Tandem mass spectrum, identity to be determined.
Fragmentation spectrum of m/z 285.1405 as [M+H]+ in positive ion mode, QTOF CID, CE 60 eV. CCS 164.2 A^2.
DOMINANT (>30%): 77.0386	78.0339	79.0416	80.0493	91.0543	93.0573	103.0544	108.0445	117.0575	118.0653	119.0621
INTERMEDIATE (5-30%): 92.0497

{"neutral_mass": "284.1325", "precursor_ion": "C17H18FN2O+", "fragments": "103.0544 C8H7+, 79.0416 C5H5N+, 77.0386 C6H5+", "diagnostic_ions": "91.0543 = benzyl/tropylium, 77.0386 = phenyl", "formula": "C17H17FN2O", "rdbe": "10", "groups": "amide, benzene ring, pyridine, aryl fluoride", "smiles": "C1CC1N(CCc1cccc(F)c1)C(=O)c1cccnc1", "name": "N-cyclopropyl-N-[2-(3-fluorophenyl)ethyl]pyridine-3-carboxamide"}
